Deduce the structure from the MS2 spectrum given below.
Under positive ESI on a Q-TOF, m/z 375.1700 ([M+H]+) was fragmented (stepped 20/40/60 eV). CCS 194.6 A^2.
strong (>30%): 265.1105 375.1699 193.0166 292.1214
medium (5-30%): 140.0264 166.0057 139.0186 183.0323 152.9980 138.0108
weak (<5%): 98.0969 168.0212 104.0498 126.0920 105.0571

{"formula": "C18H23ClN6O", "name": "3-chloro-N-[(1-cyclopropyl-1H-1,2,3,4-tetrazol-5-yl)methyl]-4-(2-methylpiperidine-1-carbonyl)aniline", "smiles": "CC1CCCCN1C(=O)c1ccc(NCc2nnnn2C2CC2)cc1Cl"}
